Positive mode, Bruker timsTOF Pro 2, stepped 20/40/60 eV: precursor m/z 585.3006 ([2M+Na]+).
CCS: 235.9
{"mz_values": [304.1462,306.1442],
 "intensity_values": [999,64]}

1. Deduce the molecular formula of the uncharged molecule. C14H23N3OS
